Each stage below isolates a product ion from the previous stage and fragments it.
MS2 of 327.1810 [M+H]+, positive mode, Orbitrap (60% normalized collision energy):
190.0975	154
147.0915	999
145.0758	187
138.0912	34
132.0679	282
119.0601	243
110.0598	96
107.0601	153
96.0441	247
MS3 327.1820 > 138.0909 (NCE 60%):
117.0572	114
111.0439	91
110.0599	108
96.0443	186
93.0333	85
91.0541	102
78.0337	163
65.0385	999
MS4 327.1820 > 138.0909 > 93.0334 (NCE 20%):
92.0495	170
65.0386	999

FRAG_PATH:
C18H23N4O2+ -(C10H11N3O)-> C8H12NO+ -(C2H7N)-> C6H5O+
formula: C18H22N4O2
smiles: CCOc1cccc(NC(=O)NC2CCN(c3ccccn3)C2)c1
